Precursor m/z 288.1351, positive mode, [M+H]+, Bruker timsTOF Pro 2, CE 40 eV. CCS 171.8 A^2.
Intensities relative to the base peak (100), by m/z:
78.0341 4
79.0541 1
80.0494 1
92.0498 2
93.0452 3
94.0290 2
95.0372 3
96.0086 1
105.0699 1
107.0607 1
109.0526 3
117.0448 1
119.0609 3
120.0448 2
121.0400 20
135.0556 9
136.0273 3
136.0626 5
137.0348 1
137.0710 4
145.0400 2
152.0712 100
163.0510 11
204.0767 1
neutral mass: 287.1270
precursor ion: C15H18N3O3+
fragments: 163.0510 C8H7N2O2+, 152.0712 C8H10NO2+, 121.0400 C6H5N2O+
formula: C15H17N3O3
rdbe: 9
groups: amide, pyridine
smiles: CC(C)(C)c1cc(C(=O)N2CCOc3ncccc32)no1
name: 5-tert-butyl-3-{1H,2H,3H-pyrido[2,3-b][1,4]oxazine-1-carbonyl}-1,2-oxazole
